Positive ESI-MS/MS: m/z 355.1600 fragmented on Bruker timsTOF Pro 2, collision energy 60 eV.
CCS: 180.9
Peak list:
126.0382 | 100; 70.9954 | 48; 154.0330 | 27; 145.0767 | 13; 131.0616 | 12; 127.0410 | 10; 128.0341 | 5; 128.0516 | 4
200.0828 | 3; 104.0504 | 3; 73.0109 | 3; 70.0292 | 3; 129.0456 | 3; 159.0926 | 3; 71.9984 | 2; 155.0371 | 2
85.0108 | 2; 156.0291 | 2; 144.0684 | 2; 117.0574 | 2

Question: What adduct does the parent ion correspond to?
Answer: [M+H]+
Question: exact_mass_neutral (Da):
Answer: 354.1514
Question: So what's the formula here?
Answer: C19H22N4OS
Question: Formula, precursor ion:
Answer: C19H23N4OS+
Question: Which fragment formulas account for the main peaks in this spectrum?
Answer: 154.0330 C7H8NOS+; 145.0767 C9H9N2+; 131.0616 C8H7N2+; 128.0516 C6H10NS+; 126.0382 C6H8NS+
Question: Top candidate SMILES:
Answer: CCc1nc(C)c(C(=O)N2CCCN(c3ccccc3C#N)CC2)s1
